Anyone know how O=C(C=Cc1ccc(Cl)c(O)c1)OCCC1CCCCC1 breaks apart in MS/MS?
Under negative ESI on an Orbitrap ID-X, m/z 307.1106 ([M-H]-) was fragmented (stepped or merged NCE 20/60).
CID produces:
307.1105 [100] C17H20ClO3- | 197.0002 [12] C9H6ClO3- | 153.0104 [4] C8H6ClO- | 178.9895 [3] C9H4ClO2- | 117.0340 [3] C8H5O-
